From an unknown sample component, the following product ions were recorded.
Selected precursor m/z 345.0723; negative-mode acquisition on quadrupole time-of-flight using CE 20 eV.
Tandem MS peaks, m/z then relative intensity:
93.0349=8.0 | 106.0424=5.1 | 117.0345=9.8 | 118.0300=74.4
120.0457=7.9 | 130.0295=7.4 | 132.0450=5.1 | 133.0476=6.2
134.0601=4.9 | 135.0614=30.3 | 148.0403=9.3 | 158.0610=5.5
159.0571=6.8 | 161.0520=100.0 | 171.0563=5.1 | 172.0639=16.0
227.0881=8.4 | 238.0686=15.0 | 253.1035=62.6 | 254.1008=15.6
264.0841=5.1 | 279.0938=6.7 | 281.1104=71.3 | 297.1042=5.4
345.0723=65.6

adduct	[M-H]-
formula	C17H15FN2O3S
smiles	O=S(=O)(Cc1noc2ccccc12)NC1CC1c1ccc(F)cc1
